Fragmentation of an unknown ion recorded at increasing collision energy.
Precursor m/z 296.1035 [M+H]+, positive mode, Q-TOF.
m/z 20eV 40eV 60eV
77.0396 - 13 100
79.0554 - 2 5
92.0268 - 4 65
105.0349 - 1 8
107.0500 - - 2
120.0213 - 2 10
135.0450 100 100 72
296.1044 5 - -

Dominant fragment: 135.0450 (C8H7O2+) at low energy, 77.0396 (C6H5+) at high energy.
FRAGMENTS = 135.0450 C8H7O2+; 77.0396 C6H5+
FORMULA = C16H13N3O3
SMILES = COc1ccccc1C(=O)Nc1nonc1-c1ccccc1
NAME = 2-methoxy-N-(4-phenyl-1,2,5-oxadiazol-3-yl)benzamide
